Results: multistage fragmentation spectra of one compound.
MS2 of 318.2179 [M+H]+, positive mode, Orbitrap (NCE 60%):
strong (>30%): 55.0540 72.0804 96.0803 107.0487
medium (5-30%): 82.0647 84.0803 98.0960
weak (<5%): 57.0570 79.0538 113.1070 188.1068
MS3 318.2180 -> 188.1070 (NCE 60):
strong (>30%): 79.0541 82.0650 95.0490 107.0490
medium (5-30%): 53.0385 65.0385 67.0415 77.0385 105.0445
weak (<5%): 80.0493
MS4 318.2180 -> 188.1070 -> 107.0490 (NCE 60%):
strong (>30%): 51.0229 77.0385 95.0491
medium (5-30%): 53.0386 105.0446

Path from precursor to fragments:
C18H28N3O2+ -(C6H14N2O)-> C12H14NO+ -(C5H7N)-> C7H7O+
1. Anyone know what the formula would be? C18H27N3O2
2. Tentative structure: CC(C)C(N)C(=O)N1CCC2(CC1)CNCc1ccccc1O2
